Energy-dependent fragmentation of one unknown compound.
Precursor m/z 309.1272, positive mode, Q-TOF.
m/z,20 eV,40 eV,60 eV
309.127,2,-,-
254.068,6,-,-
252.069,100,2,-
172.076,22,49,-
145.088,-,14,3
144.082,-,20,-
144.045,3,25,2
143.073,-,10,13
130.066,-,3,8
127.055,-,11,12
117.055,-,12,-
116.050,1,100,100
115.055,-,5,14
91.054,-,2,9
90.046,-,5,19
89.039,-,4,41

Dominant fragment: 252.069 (C12H14NO3S+) at low energy, 116.050 (C8H6N+) at high energy.
Q: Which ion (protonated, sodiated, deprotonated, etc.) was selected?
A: [M+H]+
Q: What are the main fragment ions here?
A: 252.069 C12H14NO3S+; 172.076 C11H10NO+; 144.082 C10H10N+; 144.045 C9H6NO+; 143.073 C10H9N+; 127.055 C10H7+; 116.050 C8H6N+; 90.046 C7H6+
Q: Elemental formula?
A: C15H20N2O3S
Q: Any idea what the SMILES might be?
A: C1CC1NC(=O)c1ccc(CN(C2CC2)S(C)(=O)=O)cc1
